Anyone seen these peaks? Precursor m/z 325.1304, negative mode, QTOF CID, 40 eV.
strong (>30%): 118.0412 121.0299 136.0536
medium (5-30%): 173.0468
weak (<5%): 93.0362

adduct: [M-H]-
candidate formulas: C17H18N4O3 (-0.7 ppm), C10H23N4O6P (+6.6 ppm), C15H25F3S2 (+8.3 ppm); 45 CHNOPSFCl formulas within 10 ppm
formula: C17H18N4O3
fragments: 173.0468 C8H5N4O-; 121.0299 C7H5O2-; 118.0412 C6H4N3-
rdbe: 11
groups: amide, methoxy, benzene ring, pyridine
smiles: COc1ccc(CC(=O)NCc2nnc3ccccn23)cc1OC
name: 2-(3,4-dimethoxyphenyl)-N-({[1,2,4]triazolo[4,3-a]pyridin-3-yl}methyl)acetamide
